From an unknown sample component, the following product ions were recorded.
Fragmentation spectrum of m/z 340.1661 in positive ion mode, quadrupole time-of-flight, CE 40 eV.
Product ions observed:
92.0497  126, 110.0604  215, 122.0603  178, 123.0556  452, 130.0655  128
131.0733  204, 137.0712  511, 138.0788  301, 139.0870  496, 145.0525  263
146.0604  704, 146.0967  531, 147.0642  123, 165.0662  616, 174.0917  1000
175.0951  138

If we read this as [M+H]+, the neutral should be 340.1661 - 1.0073 = 339.1588 Da.
Searched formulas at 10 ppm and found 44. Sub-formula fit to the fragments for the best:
C19H21N3O3 +1.6 ppm, 98%
C16H22FN3O4 -1.8 ppm, 98%
C16H25N3O3S -8.4 ppm, 98%
Coverage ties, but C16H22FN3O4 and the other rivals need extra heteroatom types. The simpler C19H21N3O3 is right (+1.6 ppm; RDBE 11).
Fragment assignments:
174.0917 C11H12NO+, loss of C8H10N2O2
165.0662 C8H9N2O2+, loss of C11H13NO
146.0967 C10H12N+, loss of C9H10N2O3
146.0604 C9H8NO+, loss of C10H14N2O2
145.0525 C9H7NO+, loss of C10H15N2O2
139.0870 C7H11N2O+, loss of C12H11NO2
138.0788 C7H10N2O+, loss of C12H12NO2
137.0712 C7H9N2O+, loss of C12H13NO2
123.0556 C6H7N2O+, loss of C13H15NO2
Matched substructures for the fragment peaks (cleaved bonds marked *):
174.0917 *Cc1c[nH]c2cccc(OCC)c12
165.0662 *C(=O)NCc1ccncc1OC
139.0870 *NCc1ccncc1OC
138.0788 *NCc1ccncc1OC
Solution: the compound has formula C19H21N3O3 and SMILES CCOc1cccc2[nH]cc(CC(=O)NCc3ccncc3OC)c12.
